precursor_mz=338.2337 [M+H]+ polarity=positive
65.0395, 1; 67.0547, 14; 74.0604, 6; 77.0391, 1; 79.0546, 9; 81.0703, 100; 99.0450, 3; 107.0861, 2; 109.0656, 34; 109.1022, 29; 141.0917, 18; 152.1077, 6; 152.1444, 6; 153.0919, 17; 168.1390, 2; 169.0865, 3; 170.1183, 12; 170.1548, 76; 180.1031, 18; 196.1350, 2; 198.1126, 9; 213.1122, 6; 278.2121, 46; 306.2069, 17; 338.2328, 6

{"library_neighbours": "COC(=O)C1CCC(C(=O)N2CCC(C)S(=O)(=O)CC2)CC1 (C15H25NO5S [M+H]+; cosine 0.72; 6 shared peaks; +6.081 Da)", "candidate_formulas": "C12H31N7O2S (+1.3 ppm), C17H36FNS2 (-2.7 ppm), C19H31NO4 (+3.3 ppm), C13H32N5O3P (+6.4 ppm), C12H28FN7O3 (+7.9 ppm); 16 CHNOPSFCl formulas within 10 ppm", "formula": "C19H31NO4", "precursor_ion": "C19H32NO4+", "groups": "ester, amide, methoxy, morpholine", "smiles": "C1(C(=O)OC)CCC(C(=O)N2CCOC3(CCCCCC3)C2)CC1", "instrument": "Bruker timsTOF Pro 2", "collision_energy": "40 eV", "ccs": "182.9"}
